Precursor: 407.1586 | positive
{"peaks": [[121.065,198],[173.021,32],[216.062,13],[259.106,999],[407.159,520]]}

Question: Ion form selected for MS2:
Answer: [M+H]+
Question: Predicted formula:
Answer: C21H21F3N2O3
Question: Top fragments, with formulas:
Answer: 259.106 C12H14F3N2O+; 173.021 C8H4F3O+; 121.065 C8H9O+
Question: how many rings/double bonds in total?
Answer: 11
Question: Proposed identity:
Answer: 2-(4-methoxyphenyl)-1-{4-[4-(trifluoromethyl)benzoyl]piperazin-1-yl}ethan-1-one
Question: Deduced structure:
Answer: COc1ccc(CC(=O)N2CCN(C(=O)c3ccc(C(F)(F)F)cc3)CC2)cc1
Question: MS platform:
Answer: Bruker timsTOF Pro 2
Question: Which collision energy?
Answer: 20 eV
Question: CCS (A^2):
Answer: 202.6
